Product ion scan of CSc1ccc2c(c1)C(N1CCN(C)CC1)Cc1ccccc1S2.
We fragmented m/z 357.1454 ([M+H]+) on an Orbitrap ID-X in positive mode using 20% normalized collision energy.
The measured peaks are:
101.1069: 61, 257.0452: 1000
